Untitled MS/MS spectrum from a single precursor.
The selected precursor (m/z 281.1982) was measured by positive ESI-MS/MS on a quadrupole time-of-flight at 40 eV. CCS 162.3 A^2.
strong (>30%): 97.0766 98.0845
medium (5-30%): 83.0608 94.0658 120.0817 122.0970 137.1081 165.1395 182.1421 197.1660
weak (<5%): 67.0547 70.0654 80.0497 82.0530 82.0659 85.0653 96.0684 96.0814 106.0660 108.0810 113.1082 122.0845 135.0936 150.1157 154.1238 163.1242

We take [M+H]+, so the intact neutral weighs 281.1982 - 1.0073 = 280.1909 Da.
Within 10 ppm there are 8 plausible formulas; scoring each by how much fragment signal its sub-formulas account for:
C11H25FN4O3 -0.5 ppm, 37%
C14H24N4O2 +3.6 ppm, 100%
C9H22F2N8 -9.4 ppm, 73%
Since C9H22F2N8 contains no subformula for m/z 154.1238, and C14H24N4O2 yields C9H16NO+, the latter is preferred.
Taking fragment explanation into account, C14H24N4O2 ranks highest (+3.6 ppm; RDBE 5).
Which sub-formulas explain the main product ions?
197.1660 C11H21N2O+, loss of C3H4N2O
182.1421 C10H18N2O+, loss of C4H7N2O
165.1395 C10H17N2+, loss of C4H8N2O2
137.1081 C8H13N2+, loss of C6H12N2O2
122.0970 C8H12N+, loss of C6H13N3O2
120.0817 C8H10N+, loss of C6H15N3O2
98.0845 C5H10N2+, loss of C9H15N2O2
97.0766 C5H9N2+, loss of C9H16N2O2
94.0658 C6H8N+, loss of C8H17N3O2
The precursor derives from 4-[(1-methoxycyclobutyl)methyl]-1-methyl-2-(3-methyl-1,2,4-oxadiazol-5-yl)piperazine (C14H24N4O2), SMILES COC1(CN2CCN(C)C(c3nc(C)no3)C2)CCC1.
